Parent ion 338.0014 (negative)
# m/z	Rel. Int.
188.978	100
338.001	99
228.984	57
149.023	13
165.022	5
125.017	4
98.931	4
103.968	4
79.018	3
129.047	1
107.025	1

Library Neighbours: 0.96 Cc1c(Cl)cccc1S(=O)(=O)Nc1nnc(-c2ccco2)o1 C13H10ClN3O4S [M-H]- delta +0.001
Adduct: [M-H]-
Neutral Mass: 339.0081
Formula: C13H10ClN3O4S
Name: 2-chloro-N-[5-(furan-2-yl)-1,3,4-oxadiazol-2-yl]-5-methylbenzene-1-sulfonamide
Smiles: Cc1ccc(Cl)c(S(=O)(=O)Nc2nnc(-c3ccco3)o2)c1
Instrument: Bruker timsTOF Pro 2
Collision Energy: 20/40/60 eV combined
Ccs: 173.7
